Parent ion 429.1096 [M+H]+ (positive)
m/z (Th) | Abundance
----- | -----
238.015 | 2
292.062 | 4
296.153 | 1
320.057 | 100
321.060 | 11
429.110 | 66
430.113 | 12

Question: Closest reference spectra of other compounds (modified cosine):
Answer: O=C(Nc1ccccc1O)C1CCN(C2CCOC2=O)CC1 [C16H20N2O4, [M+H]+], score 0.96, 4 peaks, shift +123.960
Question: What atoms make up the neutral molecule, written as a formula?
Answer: C19H19F3N2O4S
Question: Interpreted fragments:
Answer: 320.057 C13H13F3NO3S+, 292.062 C12H13F3NO2S+
Question: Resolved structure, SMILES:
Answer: O=C(Nc1ccc(O)cc1)C1CCN(c2ccccc2S(=O)(=O)C(F)(F)F)CC1
Question: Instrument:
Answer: Bruker timsTOF Pro 2
Question: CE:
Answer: 20 eV
Question: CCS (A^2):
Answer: 190.7
